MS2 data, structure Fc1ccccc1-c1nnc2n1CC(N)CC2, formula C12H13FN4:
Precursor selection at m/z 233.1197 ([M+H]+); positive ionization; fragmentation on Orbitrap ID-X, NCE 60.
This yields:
56.049:999 68.049:626 70.065:232 96.044:136 122.040:814 137.051:171 178.078:411 190.078:851
